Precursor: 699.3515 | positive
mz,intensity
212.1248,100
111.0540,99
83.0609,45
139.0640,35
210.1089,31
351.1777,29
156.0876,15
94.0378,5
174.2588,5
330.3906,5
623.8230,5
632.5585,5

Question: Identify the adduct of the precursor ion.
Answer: [2M+H]+
Question: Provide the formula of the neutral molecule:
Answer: C17H21F2N5O
Question: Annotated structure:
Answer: CC1(Cc2ccc(F)c(F)c2)CCCN1C(=O)c1cn(CCN)nn1
Question: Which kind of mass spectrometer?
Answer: Bruker timsTOF Pro 2
Question: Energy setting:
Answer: 60 eV
Question: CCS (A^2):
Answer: 252.8
